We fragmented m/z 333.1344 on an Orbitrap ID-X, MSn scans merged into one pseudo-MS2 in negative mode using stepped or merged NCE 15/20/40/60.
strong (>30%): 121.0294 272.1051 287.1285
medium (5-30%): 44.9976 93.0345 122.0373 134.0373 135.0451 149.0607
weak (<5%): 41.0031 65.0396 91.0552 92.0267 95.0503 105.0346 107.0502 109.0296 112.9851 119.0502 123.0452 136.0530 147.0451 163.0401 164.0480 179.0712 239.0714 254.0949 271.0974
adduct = [M+HCOO]-
neutral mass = 288.1362
formula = C17H20O4
smiles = COc1ccc(CCC(O)c2cccc(O)c2)cc1OC
name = (R)-3-(3-(3,4-DIMETHOXYPHENYL)-1-HYDROXYPROPYL)PHENOL
